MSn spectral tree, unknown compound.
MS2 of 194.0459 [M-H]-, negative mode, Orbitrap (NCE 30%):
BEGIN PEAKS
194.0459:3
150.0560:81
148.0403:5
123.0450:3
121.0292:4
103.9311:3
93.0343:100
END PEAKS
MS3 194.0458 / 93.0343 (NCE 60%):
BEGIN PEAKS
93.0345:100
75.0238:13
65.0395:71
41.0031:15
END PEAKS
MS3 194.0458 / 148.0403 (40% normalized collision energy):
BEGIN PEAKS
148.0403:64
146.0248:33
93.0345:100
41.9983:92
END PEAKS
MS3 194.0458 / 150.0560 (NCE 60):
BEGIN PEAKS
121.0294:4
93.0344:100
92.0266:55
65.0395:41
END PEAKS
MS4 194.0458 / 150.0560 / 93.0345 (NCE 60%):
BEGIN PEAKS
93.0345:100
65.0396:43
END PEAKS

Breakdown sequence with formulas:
C9H8NO4-, minus C3H3NO3 gives C6H5O-
C9H8NO4-, minus CH2O2 gives C8H6NO2-
C9H8NO4-, minus CO2 gives C8H8NO2-, minus C2H3NO gives C6H5O-
Formula: C9H9NO4
Smiles: O=C(O)CNC(=O)c1cccc(O)c1
Name: 3-hydroxyhippuric acid
